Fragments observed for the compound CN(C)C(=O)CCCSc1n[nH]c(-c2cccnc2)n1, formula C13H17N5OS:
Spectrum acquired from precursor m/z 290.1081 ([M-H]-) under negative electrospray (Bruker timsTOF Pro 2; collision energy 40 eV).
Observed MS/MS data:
120.999	10.7%
145.051	23.0%
148.010	45.1%
176.016	25.6%
177.024	100.0%
Collision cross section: 169.0
